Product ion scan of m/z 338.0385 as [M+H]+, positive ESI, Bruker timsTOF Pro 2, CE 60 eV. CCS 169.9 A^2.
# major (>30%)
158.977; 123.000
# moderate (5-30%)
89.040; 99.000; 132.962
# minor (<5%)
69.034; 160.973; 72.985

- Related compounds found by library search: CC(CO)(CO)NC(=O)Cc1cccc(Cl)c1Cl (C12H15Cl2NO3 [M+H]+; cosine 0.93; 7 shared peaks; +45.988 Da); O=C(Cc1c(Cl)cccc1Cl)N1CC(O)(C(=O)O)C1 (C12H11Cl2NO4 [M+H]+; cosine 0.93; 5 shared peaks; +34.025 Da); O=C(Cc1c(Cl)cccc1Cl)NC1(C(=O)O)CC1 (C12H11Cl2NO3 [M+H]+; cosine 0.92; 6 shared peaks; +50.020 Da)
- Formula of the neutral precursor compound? C13H17Cl2NO3S
- Assign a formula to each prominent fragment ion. 158.977 C7H5Cl2+, 123.000 C7H4Cl+, 89.040 C7H5+
- Can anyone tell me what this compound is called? N-[(2,3-dichlorophenyl)methyl]-3-methanesulfonyl-N,2-dimethylpropanamide
- Canonical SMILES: CC(CS(C)(=O)=O)C(=O)N(C)Cc1cccc(Cl)c1Cl
